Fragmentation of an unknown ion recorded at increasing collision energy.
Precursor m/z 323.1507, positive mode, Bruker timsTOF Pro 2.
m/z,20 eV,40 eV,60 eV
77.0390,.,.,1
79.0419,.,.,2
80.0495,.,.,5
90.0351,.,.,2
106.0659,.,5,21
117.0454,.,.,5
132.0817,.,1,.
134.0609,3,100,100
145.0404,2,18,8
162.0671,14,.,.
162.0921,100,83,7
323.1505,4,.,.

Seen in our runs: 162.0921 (C10H12NO+) tops the low-energy scan, 134.0609 (C8H8NO+) tops the high-energy scan.
Precursor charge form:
[M+H]+
Determine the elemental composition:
C18H18N4O2
Give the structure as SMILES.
O=C(NC1CCCOC1c1ccncc1)c1cn2ccccc2n1
